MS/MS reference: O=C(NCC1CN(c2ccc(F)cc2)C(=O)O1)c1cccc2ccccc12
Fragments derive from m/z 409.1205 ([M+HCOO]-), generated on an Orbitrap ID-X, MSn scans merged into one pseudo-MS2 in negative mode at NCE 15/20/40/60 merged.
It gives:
MZ  Int.  label
44.9977  3  CHO2-
90.0349  5  C6H4N-
110.0410  100  C6H5FN-
319.1245  40  C20H16FN2O-
